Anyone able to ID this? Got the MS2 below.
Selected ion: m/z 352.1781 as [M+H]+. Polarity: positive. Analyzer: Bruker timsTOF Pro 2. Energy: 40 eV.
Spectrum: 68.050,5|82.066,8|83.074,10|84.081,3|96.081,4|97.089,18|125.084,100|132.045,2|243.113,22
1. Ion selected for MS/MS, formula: C19H22N5O2+
2. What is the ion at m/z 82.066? C5H8N+
3. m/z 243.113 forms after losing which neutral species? C5H7N3
4. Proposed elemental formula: C19H21N5O2
5. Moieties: amide, nitrile, benzene ring, pyrrolidine
6. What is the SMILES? N#Cc1ccccc1OCC(=O)N1CCCC1Cn1cc(C2CC2)nn1
